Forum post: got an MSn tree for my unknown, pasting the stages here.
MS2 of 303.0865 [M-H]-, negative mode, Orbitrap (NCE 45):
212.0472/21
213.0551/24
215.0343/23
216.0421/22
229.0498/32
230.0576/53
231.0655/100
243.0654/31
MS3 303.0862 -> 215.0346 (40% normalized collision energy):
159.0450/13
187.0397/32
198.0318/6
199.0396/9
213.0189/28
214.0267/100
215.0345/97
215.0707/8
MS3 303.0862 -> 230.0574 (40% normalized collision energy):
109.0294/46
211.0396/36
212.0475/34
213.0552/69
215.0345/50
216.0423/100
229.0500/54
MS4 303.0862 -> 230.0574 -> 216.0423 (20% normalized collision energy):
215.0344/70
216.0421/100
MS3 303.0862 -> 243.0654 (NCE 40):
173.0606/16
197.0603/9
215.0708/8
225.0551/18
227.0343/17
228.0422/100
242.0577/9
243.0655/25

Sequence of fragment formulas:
C16H15O6- -(C4H8O2)-> C12H7O4-
C16H15O6- -(C3H5O2)-> C13H10O4- -(CH2)-> C12H8O4-
C16H15O6- -(C2H4O2)-> C14H11O4-
Question: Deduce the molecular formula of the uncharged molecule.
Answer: C16H16O6
Question: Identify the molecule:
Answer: (R)-7-(Hydroxymethyl)-7,8-dihydro-6H-dibenzo[b,d]oxocine-3,7,10,11-tetraol
Question: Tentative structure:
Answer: OCC1(O)COc2cc(O)ccc2-c2cc(O)c(O)cc2C1
Question: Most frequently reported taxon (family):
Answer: Fabaceae
